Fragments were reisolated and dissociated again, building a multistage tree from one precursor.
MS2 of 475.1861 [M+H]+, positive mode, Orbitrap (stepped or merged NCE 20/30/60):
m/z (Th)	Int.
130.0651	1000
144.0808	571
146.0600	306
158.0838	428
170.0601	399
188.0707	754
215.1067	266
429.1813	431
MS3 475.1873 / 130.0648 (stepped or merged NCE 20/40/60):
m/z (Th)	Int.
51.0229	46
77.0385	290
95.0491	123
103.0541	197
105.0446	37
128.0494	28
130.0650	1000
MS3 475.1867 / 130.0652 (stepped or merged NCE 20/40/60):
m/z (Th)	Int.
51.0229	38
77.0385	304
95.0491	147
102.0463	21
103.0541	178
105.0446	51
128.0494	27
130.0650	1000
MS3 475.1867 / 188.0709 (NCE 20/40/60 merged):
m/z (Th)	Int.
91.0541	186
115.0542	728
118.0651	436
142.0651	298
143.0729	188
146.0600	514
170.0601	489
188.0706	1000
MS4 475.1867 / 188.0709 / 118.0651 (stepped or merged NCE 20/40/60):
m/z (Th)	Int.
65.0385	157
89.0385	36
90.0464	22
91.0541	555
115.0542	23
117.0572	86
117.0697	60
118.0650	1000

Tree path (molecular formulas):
C27H27N2O6+, minus C18H19NO6 gives C9H8N+
C27H27N2O6+, minus C18H19NO6 gives C9H8N+
C27H27N2O6+, minus C16H17NO4 gives C11H10NO2+, minus C3H2O2 gives C8H8N+
What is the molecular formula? C27H26N2O6
What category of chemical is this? Organic acids and derivatives / Carboxylic acids and derivatives
What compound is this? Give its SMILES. Cc1c(OCC(=O)NC(Cc2c[nH]c3ccccc23)C(=O)O)ccc2c3c(c(=O)oc12)CCCC3
Which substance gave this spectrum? EiM07-17243
